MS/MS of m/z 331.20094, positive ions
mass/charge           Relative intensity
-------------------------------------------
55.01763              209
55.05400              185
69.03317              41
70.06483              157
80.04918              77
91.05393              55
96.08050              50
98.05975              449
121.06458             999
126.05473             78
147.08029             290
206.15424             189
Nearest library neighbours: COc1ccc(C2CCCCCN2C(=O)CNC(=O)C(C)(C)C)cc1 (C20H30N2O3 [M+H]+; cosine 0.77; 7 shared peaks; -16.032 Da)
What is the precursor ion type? [M+H]+
Possible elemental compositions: C17H28F2N2S (-1.4 ppm), C19H26N2O3 (-2.1 ppm), C12H23FN8O2 (+2.6 ppm), C12H26N8OS (-4.1 ppm); 14 CHNOPSFCl formulas within 5 ppm
What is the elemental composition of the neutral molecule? C19H26N2O3
Which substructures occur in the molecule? amide, lactam, methoxy, benzene ring, piperidine
Structure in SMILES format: COc1ccc(CC2CCCN(C(=O)C3CCNC(=O)C3)C2)cc1
Instrument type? Orbitrap ID-X
CE: NCE 60
